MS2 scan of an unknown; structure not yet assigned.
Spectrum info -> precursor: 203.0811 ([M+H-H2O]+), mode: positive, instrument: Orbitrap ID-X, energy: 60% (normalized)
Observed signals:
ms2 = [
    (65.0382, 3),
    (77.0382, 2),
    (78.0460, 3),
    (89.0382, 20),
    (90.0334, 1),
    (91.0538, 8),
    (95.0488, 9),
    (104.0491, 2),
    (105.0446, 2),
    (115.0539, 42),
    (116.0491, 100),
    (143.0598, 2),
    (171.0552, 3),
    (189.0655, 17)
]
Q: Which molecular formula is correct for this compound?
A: C11H12N2O3
Q: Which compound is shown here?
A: 3-[(cyclopropylcarbamoyl)amino]benzoic acid
Q: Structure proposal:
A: O=C(Nc1cccc(C(=O)O)c1)NC1CC1
